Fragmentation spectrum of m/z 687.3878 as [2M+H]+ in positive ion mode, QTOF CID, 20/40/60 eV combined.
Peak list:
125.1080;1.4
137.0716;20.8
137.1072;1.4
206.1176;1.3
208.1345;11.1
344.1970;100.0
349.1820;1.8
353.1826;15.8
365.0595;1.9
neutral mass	343.1896
formula	C19H25N3O3
fragments	344.1970 C19H26N3O3+; 208.1345 C12H18NO2+; 137.0716 C7H9N2O+
smiles	c1(OC)cc2c(cc1OC)CCN(C(=O)c1cc(C(C)C)[nH]n1)CC2
